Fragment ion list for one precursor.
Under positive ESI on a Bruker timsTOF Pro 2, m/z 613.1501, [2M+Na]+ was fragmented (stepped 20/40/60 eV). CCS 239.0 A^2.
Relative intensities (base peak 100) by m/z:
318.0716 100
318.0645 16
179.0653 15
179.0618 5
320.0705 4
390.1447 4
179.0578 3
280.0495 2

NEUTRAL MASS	295.0813
PRECURSOR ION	C26H34N6NaO2S4+
FRAGMENTS	318.0716 C13H17N3NaOS2+; 179.0618 C7H12N2NaS+
FORMULA	C13H17N3OS2
RDBE	7
GROUPS	urea, thiophene, thiazole
SMILES	Cc1nc(CCNC(=O)NCc2cccs2)sc1C
